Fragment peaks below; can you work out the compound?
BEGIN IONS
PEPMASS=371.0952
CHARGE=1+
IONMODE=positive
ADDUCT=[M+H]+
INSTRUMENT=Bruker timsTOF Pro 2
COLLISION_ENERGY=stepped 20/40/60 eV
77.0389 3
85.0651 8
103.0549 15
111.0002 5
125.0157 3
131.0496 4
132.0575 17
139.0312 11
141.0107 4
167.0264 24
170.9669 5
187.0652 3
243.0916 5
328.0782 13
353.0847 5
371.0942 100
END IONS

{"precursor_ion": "C15H20ClN4O3S+", "fragments": "167.0264 C9H8ClO+; 139.0312 C8H8Cl+; 103.0549 C8H7+", "formula": "C15H19ClN4O3S", "smiles": "OC(COc1ccc(Cl)cc1)CSc1nnnn1CC1CCCO1"}
